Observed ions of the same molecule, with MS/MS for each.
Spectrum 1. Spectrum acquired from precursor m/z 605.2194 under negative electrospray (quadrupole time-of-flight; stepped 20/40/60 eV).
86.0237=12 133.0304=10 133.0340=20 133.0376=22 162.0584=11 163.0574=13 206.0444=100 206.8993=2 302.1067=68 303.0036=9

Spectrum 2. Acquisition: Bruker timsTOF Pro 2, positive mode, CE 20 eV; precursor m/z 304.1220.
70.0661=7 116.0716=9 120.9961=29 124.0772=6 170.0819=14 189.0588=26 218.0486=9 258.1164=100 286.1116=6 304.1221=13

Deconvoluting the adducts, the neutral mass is 303.1133 from 605.2194 as [2M-H]-; 303.1147 from 304.1220 as [M+H]+.
1. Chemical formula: C13H21NO5S
2. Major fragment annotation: from the [M+H]+ precursor, 258.1164 C12H20NO3S+, 218.0486 C8H12NO4S+, 189.0588 C8H13O3S+, 170.0819 C8H12NO3+, 120.9961 C3H5O3S+
3. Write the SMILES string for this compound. O=C(O)C1CCCN1C(=O)CCS(=O)(=O)C1CCCC1
